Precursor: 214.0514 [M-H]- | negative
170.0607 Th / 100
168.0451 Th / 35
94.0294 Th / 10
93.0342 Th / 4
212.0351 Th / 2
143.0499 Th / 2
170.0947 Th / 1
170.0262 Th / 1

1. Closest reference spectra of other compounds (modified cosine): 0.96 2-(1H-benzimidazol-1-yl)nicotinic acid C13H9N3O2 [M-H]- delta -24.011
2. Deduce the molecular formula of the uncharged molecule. C12H9NO3
3. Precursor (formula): C12H8NO3-
4. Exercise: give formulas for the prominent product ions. 170.0607 C11H8NO-, 168.0451 C11H6NO-, 94.0294 C5H4NO-, 93.0342 C6H5O-
5. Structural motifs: carboxylic acid; benzene ring; pyridine
6. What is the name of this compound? 3-phenoxypyridine-4-carboxylic acid
7. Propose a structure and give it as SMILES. O=C(O)c1ccncc1Oc1ccccc1
8. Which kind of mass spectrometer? Orbitrap ID-X
9. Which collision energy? NCE 20%
